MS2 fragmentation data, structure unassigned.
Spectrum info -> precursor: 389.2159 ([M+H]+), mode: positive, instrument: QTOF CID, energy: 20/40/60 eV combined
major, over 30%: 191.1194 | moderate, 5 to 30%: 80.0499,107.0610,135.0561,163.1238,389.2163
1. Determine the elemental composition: C21H26F2N4O
2. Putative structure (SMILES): CC(C)Cn1ncc(C(=O)NC2CCN(c3ccc(F)cc3F)C2)c1C1CC1
